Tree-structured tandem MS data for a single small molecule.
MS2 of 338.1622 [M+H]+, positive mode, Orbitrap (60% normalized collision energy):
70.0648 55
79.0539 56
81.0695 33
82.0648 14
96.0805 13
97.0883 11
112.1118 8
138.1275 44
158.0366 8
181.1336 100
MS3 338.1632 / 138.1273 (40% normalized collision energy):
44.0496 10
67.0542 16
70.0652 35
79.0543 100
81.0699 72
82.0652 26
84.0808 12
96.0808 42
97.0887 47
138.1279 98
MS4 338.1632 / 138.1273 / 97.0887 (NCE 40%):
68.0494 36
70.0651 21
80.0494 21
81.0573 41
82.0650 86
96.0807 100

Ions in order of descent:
C17H25ClN3O2+, minus C8H9ClN2O2 gives C9H16N+, minus C3H5 gives C6H11N+
{"formula": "C17H24ClN3O2", "smiles": "COc1ccc(Cl)cc1NC(=O)NC1CC2CCCC(C1)N2C"}
